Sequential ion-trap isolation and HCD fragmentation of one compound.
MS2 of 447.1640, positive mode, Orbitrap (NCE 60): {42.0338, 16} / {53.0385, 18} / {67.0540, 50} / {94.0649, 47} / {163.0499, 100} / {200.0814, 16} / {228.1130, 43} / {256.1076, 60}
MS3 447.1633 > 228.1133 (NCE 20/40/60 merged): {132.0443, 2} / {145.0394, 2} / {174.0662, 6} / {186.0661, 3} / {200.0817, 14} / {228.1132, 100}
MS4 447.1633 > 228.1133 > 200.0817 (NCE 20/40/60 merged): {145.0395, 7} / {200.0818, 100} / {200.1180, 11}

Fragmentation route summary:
C22H22F3N4O3+ -(C9H8F3NO2)-> C13H14N3O+ -(C2H4)-> C11H10N3O+
So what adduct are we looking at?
[M+H]+
Candidate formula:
C22H21F3N4O3
Structure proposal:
c1(N2CCCC(C(=O)Nc3cc(C(F)(F)F)ccc3OC)C2)ccc(-c2ccco2)nn1
